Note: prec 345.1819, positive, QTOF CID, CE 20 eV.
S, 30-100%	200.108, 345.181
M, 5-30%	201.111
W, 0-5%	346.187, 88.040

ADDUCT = [M+H]+
FORMULA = C19H24N2O4
SMILES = CC(C)Cn1cc(C(=O)N2CCOC(CC(=O)O)C2)c2ccccc21
NAME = 2-{4-[1-(2-methylpropyl)-1H-indole-3-carbonyl]morpholin-2-yl}acetic acid
